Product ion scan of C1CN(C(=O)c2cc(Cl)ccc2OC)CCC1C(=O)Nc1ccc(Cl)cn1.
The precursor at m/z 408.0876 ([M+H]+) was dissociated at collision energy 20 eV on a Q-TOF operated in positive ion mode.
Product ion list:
mass = 129.022; 169.006; 252.079; 280.074; 408.089
I(rel) = 2.5; 97.9; 10.7; 33.3; 100.0
ion = C5H6ClN2+; C8H6ClO2+; C13H15ClNO2+; C14H15ClNO3+; C19H20Cl2N3O3+
